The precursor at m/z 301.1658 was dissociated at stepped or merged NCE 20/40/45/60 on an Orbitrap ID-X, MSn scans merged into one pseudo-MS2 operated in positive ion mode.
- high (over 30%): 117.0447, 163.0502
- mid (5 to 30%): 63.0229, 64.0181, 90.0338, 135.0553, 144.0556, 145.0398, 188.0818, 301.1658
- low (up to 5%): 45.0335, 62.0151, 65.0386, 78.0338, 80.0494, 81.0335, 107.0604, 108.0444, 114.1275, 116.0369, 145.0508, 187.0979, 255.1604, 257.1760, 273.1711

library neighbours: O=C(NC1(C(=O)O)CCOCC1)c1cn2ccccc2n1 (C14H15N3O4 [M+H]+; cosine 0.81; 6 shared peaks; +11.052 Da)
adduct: [M+H]+
neutral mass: 300.1586
formula: C16H20N4O2
smiles: CC(C)CC1C(=O)NCCN1C(=O)c1cc2cnccc2[nH]1
